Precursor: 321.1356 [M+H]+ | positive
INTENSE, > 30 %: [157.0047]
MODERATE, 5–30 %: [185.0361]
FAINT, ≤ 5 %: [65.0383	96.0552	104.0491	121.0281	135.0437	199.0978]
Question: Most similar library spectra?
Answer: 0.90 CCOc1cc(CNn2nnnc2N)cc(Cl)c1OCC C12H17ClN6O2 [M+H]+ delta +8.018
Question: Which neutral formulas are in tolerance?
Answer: C13H19F3N4S (+0.2 ppm), C17H21ClN2O2 (-2.6 ppm), C18H16N4O2 (+3.1 ppm), C12H23F3O4S (+4.4 ppm); 25 CHNOPSFCl formulas within 5 ppm
Question: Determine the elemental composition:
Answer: C17H21ClN2O2
Question: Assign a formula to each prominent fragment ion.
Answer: 185.0361 C9H10ClO2+, 104.0491 C7H6N+
Question: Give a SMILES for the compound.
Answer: CCOc1cc(CNCc2ccccn2)cc(Cl)c1OCC
Question: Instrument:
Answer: Orbitrap ID-X
Question: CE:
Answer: NCE 60
